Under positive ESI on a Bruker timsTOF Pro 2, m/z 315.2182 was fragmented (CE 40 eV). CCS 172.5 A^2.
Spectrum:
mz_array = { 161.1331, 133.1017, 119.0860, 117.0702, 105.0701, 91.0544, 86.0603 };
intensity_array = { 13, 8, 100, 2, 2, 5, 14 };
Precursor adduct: [M+H]+. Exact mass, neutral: 314.2107. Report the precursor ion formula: C18H27N4O+. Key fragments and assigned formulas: 161.1331 C12H17+; 133.1017 C10H13+; 119.0860 C9H11+; 91.0544 C7H7+; 86.0603 C4H8NO+. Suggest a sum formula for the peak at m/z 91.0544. C7H7+. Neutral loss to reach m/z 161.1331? C6H10N4O. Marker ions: 91.0544 = benzyl/tropylium. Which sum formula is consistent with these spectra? C18H26N4O. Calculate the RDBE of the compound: 8. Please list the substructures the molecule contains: amide; benzene ring. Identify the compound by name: N-[1-(4-ethylphenyl)-2-methylpropyl]-4-(1H-1,2,4-triazol-1-yl)butanamide. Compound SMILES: CCc1ccc(C(NC(=O)CCCn2cncn2)C(C)C)cc1.
